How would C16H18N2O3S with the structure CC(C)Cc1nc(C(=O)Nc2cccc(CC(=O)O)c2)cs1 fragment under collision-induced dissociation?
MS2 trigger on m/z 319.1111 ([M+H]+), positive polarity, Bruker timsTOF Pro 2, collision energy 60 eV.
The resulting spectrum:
77.0391 29 C6H5+
79.0550 24 C6H7+
82.0655 27
83.9906 25 C3H2NS+
84.9745 44
99.0265 64
140.0530 41 C7H10NS+
168.0482 100 C8H10NOS+
